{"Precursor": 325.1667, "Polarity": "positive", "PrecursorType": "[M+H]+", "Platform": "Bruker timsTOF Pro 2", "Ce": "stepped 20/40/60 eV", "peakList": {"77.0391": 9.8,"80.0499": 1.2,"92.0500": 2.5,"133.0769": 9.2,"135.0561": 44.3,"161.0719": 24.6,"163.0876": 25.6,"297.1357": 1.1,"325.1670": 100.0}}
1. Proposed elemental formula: C18H20N4O2
2. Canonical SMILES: c1(C(=O)N2CC(=O)N(C)c3ccccc32)cc(C2CC2)nn1CC
